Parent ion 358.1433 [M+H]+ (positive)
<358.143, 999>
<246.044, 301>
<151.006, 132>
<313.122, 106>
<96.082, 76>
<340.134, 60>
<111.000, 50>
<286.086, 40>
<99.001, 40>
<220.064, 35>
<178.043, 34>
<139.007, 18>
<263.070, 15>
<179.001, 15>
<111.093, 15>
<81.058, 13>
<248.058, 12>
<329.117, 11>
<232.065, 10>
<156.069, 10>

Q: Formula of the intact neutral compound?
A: C18H20ClN5O
Q: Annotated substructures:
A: amide; secondary amine; benzene ring; pyrrolidine; aryl chloride
Q: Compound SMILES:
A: O=C(c1nc(C2CC2)n(-c2ccccc2Cl)n1)N1CCC2CNCC21
Q: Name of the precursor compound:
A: 3-[(3aS,6aS)-octahydropyrrolo[2,3-c]pyrrole-1-carbonyl]-1-(2-chlorophenyl)-5-cyclopropyl-1H-1,2,4-triazole
Q: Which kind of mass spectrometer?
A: Bruker timsTOF Pro 2
Q: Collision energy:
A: stepped 20/40/60 eV
Q: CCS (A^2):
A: 185.2
